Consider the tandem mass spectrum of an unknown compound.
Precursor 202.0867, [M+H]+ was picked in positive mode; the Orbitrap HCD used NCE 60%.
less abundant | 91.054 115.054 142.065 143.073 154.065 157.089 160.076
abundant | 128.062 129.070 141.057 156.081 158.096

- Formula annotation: C12H11NO2
- Does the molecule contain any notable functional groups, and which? carboxylic acid, benzene ring, pyridine
- Molecular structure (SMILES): Cc1ccc2cc(C(=O)O)c(C)nc2c1
